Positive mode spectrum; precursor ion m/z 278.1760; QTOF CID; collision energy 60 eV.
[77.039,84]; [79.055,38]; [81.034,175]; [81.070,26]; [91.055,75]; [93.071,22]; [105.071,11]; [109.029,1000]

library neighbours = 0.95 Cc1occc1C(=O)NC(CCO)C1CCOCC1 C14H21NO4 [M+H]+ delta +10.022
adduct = [M+H]+
formula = C16H23NO3
fragments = 109.029 C6H5O2+; 81.034 C5H5O+; 77.039 C6H5+
groups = amide, alcohol, pyrrolidine, furan
smiles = Cc1cc(C(=O)N2CCCC2C2CCCCC2O)co1
name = 2-[1-(5-methylfuran-3-carbonyl)pyrrolidin-2-yl]cyclohexan-1-ol
